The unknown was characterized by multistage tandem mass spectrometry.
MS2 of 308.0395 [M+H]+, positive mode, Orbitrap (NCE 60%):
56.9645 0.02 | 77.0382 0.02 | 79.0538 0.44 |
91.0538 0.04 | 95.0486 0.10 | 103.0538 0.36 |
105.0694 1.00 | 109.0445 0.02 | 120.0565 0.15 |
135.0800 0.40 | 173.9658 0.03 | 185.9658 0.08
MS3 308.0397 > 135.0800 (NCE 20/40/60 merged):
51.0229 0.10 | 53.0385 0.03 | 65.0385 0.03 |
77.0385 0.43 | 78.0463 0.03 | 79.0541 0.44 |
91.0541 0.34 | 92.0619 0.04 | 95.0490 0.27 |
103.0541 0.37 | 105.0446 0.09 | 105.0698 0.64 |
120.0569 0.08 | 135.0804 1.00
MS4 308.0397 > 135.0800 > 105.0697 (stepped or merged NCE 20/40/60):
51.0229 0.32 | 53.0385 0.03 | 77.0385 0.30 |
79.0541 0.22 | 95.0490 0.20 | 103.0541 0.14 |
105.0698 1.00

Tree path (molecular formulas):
C13H15BrN3O+ -(C4H4BrN3)-> C9H11O+ -(CH2O)-> C8H9+
Predicted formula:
C13H14BrN3O
Resolved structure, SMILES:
COc1cccc(CCNc2ncc(Br)cn2)c1
